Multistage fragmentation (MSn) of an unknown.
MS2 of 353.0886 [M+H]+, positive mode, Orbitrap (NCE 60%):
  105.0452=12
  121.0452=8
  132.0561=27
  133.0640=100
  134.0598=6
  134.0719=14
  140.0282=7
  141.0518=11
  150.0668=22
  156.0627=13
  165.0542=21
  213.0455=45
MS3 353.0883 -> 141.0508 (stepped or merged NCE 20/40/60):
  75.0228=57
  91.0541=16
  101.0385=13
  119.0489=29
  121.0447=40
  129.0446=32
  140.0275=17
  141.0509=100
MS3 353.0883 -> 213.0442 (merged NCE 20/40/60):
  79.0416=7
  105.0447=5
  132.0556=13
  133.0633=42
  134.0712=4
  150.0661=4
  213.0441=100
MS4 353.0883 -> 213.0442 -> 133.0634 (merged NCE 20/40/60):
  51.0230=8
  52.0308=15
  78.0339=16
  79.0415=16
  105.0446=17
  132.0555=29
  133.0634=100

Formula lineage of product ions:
C15H15F2N4O2S+ -(C7H8N4O2S)-> C8H7F2+
C15H15F2N4O2S+ -(C8H6F2)-> C7H9N4O2S+ -(H2NO2S)-> C7H7N3+
Q: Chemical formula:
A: C15H14F2N4O2S
Q: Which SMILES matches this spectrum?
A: CC(NS(=O)(=O)c1cnc2c(cnn2C)c1)c1c(F)cccc1F
